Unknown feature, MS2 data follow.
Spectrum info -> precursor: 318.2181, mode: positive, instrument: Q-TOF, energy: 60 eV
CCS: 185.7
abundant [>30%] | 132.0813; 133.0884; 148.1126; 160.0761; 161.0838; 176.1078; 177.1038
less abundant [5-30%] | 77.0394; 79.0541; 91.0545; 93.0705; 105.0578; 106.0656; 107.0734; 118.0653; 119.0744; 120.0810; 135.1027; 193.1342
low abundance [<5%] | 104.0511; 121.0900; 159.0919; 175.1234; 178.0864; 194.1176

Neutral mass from [M+H]+: 318.2181 - 1.0073 = 317.2108 Da.
Mass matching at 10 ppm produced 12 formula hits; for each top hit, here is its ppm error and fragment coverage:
C11H27N9S -0.6 ppm, 49%
C18H27N3O2 +1.6 ppm, 98%
C13H25F2N7 -9.9 ppm, 50%
Evidence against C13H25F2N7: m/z 176.1078 is matched only by C11H14NO+ from C18H27N3O2.
Fragment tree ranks C18H27N3O2 first (+1.6 ppm, RDBE 7).
Fragment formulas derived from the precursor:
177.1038 C10H13N2O+, loss of C8H15NO
176.1078 C11H14NO+, loss of C7H14N2O
160.0761 C10H10NO+, loss of C8H18N2O
133.0884 C9H11N+, loss of C9H17N2O2
132.0813 C9H10N+, loss of C9H18N2O2
So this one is N-(2,2-dimethyl-6-oxopiperidin-3-yl)-2-ethyl-6-(propan-2-yl)pyridine-3-carboxamide, C18H27N3O2, with SMILES CCc1nc(C(C)C)ccc1C(=O)NC1CCC(=O)NC1(C)C.
